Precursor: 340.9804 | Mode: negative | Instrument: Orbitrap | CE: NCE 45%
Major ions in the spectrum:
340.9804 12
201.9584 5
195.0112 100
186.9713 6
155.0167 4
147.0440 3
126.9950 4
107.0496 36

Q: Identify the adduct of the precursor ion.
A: [M-H]-
Q: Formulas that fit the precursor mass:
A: C12H8FN2O5PS (+0.3 ppm), C15H12Cl2O3S (-2.2 ppm), C14H9ClF2N2S2 (+3.8 ppm); 63 CHNOPSFCl formulas within 5 ppm
Q: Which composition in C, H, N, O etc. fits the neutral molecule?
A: C15H12Cl2O3S
Q: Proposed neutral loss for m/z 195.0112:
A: C6H4Cl2
Q: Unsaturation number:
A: 9
Q: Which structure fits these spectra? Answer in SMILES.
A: Cc1ccc(S(=O)(=O)CC(=O)c2ccc(Cl)c(Cl)c2)cc1
